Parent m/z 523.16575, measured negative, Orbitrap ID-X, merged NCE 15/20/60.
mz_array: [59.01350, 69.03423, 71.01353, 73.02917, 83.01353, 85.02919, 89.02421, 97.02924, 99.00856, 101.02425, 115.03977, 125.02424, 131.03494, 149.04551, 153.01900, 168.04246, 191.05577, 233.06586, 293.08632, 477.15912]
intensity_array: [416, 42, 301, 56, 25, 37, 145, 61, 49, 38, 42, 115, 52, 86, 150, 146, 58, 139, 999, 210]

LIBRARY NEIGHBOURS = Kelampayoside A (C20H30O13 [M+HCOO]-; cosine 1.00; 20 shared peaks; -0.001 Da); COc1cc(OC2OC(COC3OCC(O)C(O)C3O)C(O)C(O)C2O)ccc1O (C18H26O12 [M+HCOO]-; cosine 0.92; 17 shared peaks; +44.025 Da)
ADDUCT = [M+HCOO]-
CANDIDATE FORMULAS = C10H27F5N10O2S2 (-1.0 ppm), C20H30O13 (-2.3 ppm), C10H24F6N10O3S (+3.7 ppm); 159 CHNOPSFCl formulas within 5 ppm
FORMULA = C20H30O13
CLASS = Organooxygen compounds / Carbohydrates and carbohydrate conjugates
SMILES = COc1cc(OC2OC(COC3OCC(O)C(O)C3O)C(O)C(O)C2O)cc(OC)c1OC
